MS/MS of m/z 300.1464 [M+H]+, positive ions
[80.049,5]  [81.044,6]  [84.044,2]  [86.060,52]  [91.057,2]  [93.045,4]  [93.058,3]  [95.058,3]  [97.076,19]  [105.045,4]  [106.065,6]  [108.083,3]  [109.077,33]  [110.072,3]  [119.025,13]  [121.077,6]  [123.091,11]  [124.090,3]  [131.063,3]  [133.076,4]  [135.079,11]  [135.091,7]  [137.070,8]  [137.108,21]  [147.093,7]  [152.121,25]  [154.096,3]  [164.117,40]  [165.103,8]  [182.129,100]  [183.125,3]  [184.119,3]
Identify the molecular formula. C15H17N5O2
Product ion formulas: 182.129 C9H16N3O+, 164.117 C9H14N3+, 152.121 C8H14N3+, 137.108 C8H13N2+, 119.025 C6H3N2O+, 109.077 C6H9N2+, 97.076 C5H9N2+, 86.060 C4H8NO+
Notes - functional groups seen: amide; nitrile; pyrazole
Q: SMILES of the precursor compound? CCn1cc(C2OCCC2NC(=O)c2cc(C#N)c[nH]2)cn1
Which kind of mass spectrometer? Bruker timsTOF Pro 2
CE: 40 eV
Collision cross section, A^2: 180.9
